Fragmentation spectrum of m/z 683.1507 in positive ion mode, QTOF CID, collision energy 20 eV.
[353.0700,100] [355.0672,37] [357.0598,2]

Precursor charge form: [2M+Na]+. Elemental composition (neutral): C14H19ClN2O3S.
